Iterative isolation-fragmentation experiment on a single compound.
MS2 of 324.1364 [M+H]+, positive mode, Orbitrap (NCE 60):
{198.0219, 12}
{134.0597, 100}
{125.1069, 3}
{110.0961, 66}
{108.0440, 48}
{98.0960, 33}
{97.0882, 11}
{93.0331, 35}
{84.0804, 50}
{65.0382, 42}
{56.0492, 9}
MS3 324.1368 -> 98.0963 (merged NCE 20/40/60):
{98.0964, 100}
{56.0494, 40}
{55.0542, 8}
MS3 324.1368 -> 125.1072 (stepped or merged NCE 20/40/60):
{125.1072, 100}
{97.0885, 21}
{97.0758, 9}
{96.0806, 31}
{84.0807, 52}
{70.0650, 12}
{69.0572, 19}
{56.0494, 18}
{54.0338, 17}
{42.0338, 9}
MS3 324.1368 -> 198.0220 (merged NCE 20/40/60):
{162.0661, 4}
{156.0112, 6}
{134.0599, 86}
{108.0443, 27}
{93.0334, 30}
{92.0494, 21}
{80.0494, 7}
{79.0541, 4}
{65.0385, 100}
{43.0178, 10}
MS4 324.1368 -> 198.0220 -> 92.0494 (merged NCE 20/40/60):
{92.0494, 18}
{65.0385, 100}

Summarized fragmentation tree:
C15H22N3O3S+ -(C9H10N2O3S)-> C6H12N+
C15H22N3O3S+ -(C8H9NO3S)-> C7H13N2+
C15H22N3O3S+ -(C7H14N2)-> C8H8NO3S+ -(C2H2O3S)-> C6H6N+
{"formula": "C15H21N3O3S", "smiles": "CC(=O)Nc1ccc(S(=O)(=O)N2CC(N3CCCC3)C2)cc1"}
